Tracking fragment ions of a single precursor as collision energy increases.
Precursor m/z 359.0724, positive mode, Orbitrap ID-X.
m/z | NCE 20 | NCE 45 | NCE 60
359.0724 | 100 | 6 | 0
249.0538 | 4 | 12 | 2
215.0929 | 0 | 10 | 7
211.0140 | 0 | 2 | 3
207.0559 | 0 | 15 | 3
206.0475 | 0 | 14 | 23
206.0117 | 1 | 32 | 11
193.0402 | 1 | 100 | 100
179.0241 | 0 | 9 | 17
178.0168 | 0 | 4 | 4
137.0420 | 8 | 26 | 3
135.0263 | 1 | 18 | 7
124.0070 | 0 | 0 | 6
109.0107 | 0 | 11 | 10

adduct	[M+H]+
fragments	249.0538 C11H10ClN4O+; 215.0929 C11H11N4O+; 206.0117 C9H5ClN3O+; 137.0420 C8H9S+; 135.0263 C8H7S+; 109.0107 C6H5S+
formula	C17H15ClN4OS
smiles	O=C(NCCSc1ccccc1)c1cc(-n2cnnc2)ccc1Cl
